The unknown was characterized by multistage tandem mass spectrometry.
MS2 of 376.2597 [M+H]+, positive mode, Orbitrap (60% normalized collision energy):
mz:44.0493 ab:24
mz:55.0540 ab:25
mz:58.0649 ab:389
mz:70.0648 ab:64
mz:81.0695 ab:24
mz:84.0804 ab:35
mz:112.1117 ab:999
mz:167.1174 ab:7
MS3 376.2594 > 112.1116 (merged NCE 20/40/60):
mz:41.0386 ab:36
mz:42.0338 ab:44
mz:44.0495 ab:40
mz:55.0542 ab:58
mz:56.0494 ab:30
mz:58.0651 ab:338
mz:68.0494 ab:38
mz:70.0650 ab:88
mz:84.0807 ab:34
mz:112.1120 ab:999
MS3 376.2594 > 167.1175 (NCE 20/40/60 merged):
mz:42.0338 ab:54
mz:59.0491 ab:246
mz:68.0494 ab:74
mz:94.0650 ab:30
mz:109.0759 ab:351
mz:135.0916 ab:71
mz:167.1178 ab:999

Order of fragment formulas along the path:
C21H34N3O3+ -(C14H20N2O3)-> C7H14N+
C21H34N3O3+ -(C12H19NO2)-> C9H15N2O+
Which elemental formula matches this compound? C21H33N3O3. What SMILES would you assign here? COc1ccc(OC)c(CC(=O)N2CCN(CC3CCCCN3C)CC2)c1.
